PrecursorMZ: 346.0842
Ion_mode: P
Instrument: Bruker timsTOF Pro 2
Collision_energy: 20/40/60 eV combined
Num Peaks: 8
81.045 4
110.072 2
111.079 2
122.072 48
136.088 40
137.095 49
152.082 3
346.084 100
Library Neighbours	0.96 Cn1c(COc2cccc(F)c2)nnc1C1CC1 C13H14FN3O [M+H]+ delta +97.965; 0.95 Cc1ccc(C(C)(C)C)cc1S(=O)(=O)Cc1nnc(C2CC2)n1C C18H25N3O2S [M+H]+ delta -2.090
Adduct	[M+H]+
Formula	C14H14F3N3O2S
Precursor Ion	C14H15F3N3O2S+
Smiles	Cn1c(CS(=O)(=O)c2cccc(C(F)(F)F)c2)nnc1C1CC1
